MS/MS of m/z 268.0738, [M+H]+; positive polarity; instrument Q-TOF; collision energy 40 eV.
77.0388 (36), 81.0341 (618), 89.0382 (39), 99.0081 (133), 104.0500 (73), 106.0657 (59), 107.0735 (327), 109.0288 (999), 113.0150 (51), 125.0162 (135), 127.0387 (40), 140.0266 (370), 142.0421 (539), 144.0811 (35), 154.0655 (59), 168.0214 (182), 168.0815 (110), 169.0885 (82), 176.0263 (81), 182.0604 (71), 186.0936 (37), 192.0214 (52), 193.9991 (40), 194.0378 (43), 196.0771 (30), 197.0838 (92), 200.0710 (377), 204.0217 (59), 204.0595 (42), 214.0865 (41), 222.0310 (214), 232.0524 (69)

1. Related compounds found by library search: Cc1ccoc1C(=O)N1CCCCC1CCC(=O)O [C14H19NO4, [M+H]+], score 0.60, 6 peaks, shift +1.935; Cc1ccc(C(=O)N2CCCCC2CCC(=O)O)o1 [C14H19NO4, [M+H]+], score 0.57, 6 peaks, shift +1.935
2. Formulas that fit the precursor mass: C13H14ClNO3 (+1.1 ppm), C6H14ClN7OS (-1.4 ppm), C11H10F5NO (-6.5 ppm); 27 CHNOPSFCl formulas within 10 ppm
3. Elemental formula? C13H14ClNO3
4. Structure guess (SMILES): Cc1ccc(NC(=O)C2(C(=O)O)CC2C)cc1Cl
